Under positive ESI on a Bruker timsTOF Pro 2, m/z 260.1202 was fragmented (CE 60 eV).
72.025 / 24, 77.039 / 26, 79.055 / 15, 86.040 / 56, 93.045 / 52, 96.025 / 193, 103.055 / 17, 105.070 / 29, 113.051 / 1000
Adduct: [M+H]+
Formula: C14H14FN3O
Precursor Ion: C14H15FN3O+
Diagnostic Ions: 77.039 = phenyl
Name: 3-(3-fluoropyridin-4-yl)-1-[(1R)-1-phenylethyl]urea
Smiles: c1(NC(=O)NC(C)c2ccccc2)ccncc1F
